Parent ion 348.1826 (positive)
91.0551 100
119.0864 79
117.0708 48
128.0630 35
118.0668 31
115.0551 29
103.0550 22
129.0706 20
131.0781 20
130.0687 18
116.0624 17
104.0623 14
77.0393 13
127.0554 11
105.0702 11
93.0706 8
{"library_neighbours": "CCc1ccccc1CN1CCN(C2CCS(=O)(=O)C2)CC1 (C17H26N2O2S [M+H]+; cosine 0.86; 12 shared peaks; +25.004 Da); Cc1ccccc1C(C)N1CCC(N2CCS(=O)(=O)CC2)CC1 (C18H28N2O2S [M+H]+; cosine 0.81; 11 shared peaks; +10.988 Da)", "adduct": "[M+H]+", "formula": "C20H21N5O", "smiles": "n1(CC(=O)NC2CC2c2ccccc2C)nnc(-c2ccc(C)cc2)n1", "instrument": "Bruker timsTOF Pro 2", "collision_energy": "60 eV", "ccs": "196.3"}
